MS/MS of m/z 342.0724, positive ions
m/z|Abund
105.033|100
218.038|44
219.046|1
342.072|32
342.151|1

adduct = [M+H]+
candidate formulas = C9H16F5N3OS2 (-1.1 ppm), C8H19Cl2F2N5OS (-1.2 ppm), C17H15N3OS2 (-1.6 ppm), C10H17F5NO2PS (+3.9 ppm); 50 CHNOPSFCl formulas within 5 ppm
formula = C17H15N3OS2
precursor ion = C17H16N3OS2+
fragments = 218.038 C10H8N3OS+; 105.033 C7H5O+
smiles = c1(C)ccc(SCc2nnc(NC(=O)c3ccccc3)s2)cc1
instrument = Orbitrap ID-X
collision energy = 20% (normalized)
